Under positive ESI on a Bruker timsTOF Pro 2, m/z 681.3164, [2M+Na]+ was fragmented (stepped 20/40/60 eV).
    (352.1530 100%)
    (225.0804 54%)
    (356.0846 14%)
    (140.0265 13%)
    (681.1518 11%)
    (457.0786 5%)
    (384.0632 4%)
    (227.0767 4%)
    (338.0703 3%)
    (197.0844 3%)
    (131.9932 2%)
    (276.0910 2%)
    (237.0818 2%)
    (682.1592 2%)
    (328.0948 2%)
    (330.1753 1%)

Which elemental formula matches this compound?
C19H23NO4
Which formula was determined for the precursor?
C38H46N2NaO8+
Exercise: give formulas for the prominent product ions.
352.1530 C19H23NNaO4+, 140.0265 C10H4O+
Best-matching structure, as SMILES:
O=C(N1CC2COCCC2(C(=O)O)C1)C1(Cc2ccccc2)CC1
